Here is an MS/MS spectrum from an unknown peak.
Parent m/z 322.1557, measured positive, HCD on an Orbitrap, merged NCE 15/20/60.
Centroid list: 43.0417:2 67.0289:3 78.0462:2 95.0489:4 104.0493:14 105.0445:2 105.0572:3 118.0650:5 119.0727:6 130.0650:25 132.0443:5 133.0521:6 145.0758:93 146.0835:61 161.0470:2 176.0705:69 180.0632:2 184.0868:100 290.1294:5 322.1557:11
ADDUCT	[M+H]+
NEUTRAL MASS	321.1477
PRECURSOR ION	C19H20N3O2+
FRAGMENTS	184.0868 C11H10N3+, 176.0705 C10H10NO2+, 145.0758 C9H9N2+
FORMULA	C19H19N3O2
RDBE	12
GROUPS	methoxy; nitrile; benzene ring
SMILES	COc1ccc(C(C#N)N2CCC(c3ccccc3)=N2)cc1OC
